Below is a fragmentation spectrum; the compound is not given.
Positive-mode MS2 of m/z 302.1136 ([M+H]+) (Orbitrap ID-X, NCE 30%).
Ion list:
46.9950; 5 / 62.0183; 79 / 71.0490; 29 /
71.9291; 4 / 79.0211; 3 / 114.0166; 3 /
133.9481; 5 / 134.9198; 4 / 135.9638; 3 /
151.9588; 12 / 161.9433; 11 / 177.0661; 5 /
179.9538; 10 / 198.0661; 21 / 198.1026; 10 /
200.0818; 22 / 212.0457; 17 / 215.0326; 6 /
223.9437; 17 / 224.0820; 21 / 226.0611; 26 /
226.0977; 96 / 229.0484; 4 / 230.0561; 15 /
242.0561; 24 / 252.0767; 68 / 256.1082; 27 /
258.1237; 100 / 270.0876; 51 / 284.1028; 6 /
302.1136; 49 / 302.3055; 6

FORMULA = C15H15N3O4
SMILES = COCCCn1c(C(=O)O)cc2c(=O)n3ccccc3nc21
